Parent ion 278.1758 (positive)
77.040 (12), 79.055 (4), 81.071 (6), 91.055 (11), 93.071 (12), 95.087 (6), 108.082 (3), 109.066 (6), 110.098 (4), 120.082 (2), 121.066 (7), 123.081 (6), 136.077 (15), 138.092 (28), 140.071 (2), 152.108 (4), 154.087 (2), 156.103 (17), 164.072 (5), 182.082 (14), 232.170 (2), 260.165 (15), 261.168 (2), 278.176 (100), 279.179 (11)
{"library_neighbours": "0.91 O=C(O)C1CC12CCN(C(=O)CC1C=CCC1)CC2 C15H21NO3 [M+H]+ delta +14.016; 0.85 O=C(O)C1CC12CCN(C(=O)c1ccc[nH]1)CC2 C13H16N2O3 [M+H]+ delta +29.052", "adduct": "[M+H]+", "formula": "C16H23NO3", "fragments": "156.103 C8H14NO2+, 138.092 C8H12NO+, 136.077 C8H10NO+", "smiles": "O=C(O)C1CC12CCN(C(=O)CC1=CCCCC1)CC2", "instrument": "Bruker timsTOF Pro 2", "collision_energy": "stepped 20/40/60 eV", "ccs": "169.7"}
